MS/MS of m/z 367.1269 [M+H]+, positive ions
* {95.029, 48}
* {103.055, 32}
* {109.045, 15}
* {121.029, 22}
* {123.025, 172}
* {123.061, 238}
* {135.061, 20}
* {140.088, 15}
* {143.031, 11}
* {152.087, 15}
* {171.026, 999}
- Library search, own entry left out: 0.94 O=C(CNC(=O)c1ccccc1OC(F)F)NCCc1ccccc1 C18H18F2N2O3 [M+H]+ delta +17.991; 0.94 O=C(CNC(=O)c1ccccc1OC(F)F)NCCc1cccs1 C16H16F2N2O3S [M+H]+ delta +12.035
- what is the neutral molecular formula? C18H17F3N2O3
- Suggested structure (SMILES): O=C(CNC(=O)c1ccccc1OC(F)F)NCCc1ccc(F)cc1
- Which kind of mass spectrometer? Bruker timsTOF Pro 2
- Which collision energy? 40 eV
- Collision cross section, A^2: 178.6
